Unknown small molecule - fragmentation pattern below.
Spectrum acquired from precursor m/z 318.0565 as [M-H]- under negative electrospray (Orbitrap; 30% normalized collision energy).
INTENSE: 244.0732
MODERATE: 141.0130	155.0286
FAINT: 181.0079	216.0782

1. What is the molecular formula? C14H13N3O4S
2. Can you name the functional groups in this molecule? amide; thioether; benzene ring; pyrimidine
3. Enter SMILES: Cc1cc(=O)nc(SCC(=O)Nc2ccc3c(c2)OCO3)[nH]1
